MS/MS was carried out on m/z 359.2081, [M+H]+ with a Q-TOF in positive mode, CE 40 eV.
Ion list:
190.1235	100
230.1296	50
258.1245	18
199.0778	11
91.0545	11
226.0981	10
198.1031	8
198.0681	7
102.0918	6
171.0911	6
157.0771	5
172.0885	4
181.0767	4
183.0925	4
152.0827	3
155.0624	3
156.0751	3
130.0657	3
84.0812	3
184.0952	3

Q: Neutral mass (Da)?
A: 358.2005
Q: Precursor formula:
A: C19H27N4O3+
Q: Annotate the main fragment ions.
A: 258.1245 C14H16N3O2+; 230.1296 C13H16N3O+; 199.0778 C13H11O2+; 190.1235 C12H16NO+; 91.0545 C7H7+
Q: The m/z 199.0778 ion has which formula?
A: C13H11O2+
Q: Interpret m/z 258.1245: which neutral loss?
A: C5H11NO
Q: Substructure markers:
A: 91.0545 = benzyl/tropylium
Q: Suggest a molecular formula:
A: C19H26N4O3
Q: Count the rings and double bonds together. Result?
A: 9
Q: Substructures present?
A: amide, alcohol, methoxy, tertiary amine, benzene ring, piperidine, pyrazole
Q: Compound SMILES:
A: COCCn1cc(NC(=O)C(c2ccccc2)N2CCC(O)CC2)cn1
